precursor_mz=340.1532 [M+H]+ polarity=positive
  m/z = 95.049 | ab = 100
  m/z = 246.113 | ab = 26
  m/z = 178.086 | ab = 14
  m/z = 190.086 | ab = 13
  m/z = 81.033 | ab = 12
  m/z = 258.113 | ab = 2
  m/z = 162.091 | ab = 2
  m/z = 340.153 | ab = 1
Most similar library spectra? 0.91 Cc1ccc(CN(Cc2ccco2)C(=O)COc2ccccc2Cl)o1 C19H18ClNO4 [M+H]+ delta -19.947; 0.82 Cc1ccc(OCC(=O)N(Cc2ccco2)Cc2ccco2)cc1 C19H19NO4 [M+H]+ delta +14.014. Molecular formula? C20H21NO4. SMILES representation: Cc1cccc(OCC(=O)N(Cc2ccco2)Cc2ccc(C)o2)c1. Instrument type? Orbitrap ID-X. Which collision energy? NCE 15.
